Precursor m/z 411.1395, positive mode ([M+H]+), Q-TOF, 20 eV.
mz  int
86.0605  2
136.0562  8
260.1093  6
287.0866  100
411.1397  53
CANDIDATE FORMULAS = C15H30F3O3PS2 (-0.9 ppm), C19H23FN2O5S (+2.6 ppm), C15H23FN2O10 (-3.5 ppm), C16H23N6O3PS (+7.9 ppm); 195 CHNOPSFCl formulas within 10 ppm
FORMULA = C19H23FN2O5S
SMILES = COc1ccc(OCCNc2ccc(F)c(S(=O)(=O)N3CCOCC3)c2)cc1
NAME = 4-fluoro-N-[2-(4-methoxyphenoxy)ethyl]-3-(morpholine-4-sulfonyl)aniline
